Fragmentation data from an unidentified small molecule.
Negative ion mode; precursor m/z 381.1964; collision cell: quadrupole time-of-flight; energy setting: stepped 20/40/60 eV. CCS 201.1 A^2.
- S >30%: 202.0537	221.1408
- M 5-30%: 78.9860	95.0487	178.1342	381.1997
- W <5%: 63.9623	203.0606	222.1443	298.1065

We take [M-H]-, so the intact neutral weighs 381.1964 + 1.0073 = 382.2037 Da.
Taking C18H30N4O3S from the 60 candidates at 10 ppm (-0.5 ppm error, RDBE 6).
My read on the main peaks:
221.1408 C11H17N4O-, loss of C7H12O2S
202.0537 C8H12NO3S-, loss of C10H17N3
178.1342 C10H16N3-, loss of C8H13NO3S
95.0487 C6H7O-, loss of C12H22N4O2S
78.9860 CH3O2S-, loss of C17H26N4O
63.9623 O2S-, loss of C18H29N4O
Explained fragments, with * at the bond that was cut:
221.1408 *NC(=O)Nc1cc(C)n(C2CCCCC2)n1
202.0537 *C(=O)NC1CCCCC1S(C)(=O)=O
178.1342 *Nc1cc(C)n(C2CCCCC2)n1
78.9860 *S(C)(=O)=O
Identity: 3-(1-cyclohexyl-5-methyl-1H-pyrazol-3-yl)-1-[(1R,2R)-2-methanesulfonylcyclohexyl]urea, C18H30N4O3S, structure Cc1cc(NC(=O)NC2CCCCC2S(C)(=O)=O)nn1C1CCCCC1.
